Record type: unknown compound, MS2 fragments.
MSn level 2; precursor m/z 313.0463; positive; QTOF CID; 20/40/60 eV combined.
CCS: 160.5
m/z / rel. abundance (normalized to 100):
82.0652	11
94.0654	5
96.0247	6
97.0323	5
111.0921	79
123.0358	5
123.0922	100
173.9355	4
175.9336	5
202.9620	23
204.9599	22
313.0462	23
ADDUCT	[M+H]+
FORMULA	C12H14BrFN4
SMILES	Cc1nn(C)c(C)c1CNc1ncc(F)cc1Br
